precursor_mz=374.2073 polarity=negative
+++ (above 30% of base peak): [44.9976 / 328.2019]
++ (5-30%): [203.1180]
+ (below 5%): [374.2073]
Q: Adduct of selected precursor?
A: [M+HCOO]-
Q: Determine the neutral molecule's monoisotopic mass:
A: 329.2103
Q: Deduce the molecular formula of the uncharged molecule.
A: C19H27N3O2
Q: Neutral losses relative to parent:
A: CH2O2 (formic acid from the adduct) to 328.2019
Q: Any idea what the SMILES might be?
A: O=C(Nc1cccc(C(=O)N2CCCCC2)c1)NC1CCCCC1
Q: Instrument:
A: Orbitrap ID-X
Q: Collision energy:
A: NCE 20%
